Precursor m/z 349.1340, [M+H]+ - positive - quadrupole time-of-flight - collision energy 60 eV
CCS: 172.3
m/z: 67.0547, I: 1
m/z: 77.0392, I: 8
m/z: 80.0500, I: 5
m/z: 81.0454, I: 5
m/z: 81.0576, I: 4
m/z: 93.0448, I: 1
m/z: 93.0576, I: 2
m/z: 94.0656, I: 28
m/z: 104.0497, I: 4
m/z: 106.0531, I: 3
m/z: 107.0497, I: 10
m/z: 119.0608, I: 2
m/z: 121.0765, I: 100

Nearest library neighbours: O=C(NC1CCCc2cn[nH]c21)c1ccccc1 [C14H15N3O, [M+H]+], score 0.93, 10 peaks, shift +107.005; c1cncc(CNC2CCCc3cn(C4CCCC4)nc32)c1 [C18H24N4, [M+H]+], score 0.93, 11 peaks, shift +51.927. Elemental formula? C16H20N4O3S. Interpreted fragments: 121.0765 C7H9N2+, 94.0656 C6H8N+, 81.0454 C4H5N2+, 80.0500 C5H6N+, 77.0392 C6H5+. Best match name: 1-[(4-methanesulfonylphenyl)methyl]-3-(4,5,6,7-tetrahydro-1H-indazol-7-yl)urea. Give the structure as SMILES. CS(=O)(=O)c1ccc(CNC(=O)NC2CCCc3cn[nH]c32)cc1.
